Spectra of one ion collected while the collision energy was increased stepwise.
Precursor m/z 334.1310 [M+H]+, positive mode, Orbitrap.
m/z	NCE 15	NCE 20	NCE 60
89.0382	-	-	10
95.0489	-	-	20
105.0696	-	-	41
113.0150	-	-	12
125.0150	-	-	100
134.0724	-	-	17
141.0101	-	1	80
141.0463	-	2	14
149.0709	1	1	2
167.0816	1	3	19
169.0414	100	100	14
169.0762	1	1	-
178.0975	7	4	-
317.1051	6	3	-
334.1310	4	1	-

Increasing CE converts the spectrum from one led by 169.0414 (C9H10ClO+) to one led by 125.0150 (C7H6Cl+).
Which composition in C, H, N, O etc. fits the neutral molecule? C17H20ClN3O2
Give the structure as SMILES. CCOc1cc(Cl)ccc1CNC(=O)c1cc(C2CC2)n(C)n1
